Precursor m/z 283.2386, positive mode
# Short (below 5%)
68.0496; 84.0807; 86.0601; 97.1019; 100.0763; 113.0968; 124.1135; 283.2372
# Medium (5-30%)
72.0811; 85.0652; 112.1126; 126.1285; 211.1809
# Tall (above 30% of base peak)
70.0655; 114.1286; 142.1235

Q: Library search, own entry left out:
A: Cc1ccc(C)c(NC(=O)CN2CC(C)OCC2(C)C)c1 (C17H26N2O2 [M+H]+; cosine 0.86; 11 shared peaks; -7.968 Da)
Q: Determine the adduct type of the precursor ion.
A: [M+H]+
Q: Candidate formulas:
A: C16H30N2O2 (+2.1 ppm), C9H27FN8O (+7.6 ppm)
Q: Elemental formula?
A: C16H30N2O2
Q: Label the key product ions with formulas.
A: 142.1235 C8H16NO+, 114.1286 C7H16N+, 112.1126 C7H14N+, 72.0811 C4H10N+, 70.0655 C4H8N+
Q: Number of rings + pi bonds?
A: 3
Q: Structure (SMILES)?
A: CC1CC(C)CN(C(=O)CN2CC(C)OCC2(C)C)C1
Q: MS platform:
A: Bruker timsTOF Pro 2
Q: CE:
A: 40 eV
Q: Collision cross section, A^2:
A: 172.2
